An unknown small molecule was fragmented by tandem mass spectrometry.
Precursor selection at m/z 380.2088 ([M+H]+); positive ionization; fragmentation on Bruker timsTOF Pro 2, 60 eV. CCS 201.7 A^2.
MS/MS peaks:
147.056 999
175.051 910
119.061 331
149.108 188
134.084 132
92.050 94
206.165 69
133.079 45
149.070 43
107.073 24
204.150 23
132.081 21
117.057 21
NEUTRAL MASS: 379.2008
FRAGMENTS: 175.051 C9H7N2O2+, 149.108 C9H13N2+, 147.056 C8H7N2O+, 134.084 C8H10N2+, 119.061 C7H7N2+
FORMULA: C21H25N5O2
GROUPS: amide, tertiary amine, aniline nitrogen, benzene ring, piperazine, imidazole
NAME: 1-methyl-N-[3-methyl-5-(4-methylpiperazin-1-yl)phenyl]-2-oxo-2,3-dihydro-1H-1,3-benzodiazole-5-carboxamide
SMILES: c1cc2c(cc1C(=O)Nc1cc(C)cc(N3CCN(C)CC3)c1)[nH]c(=O)n2C
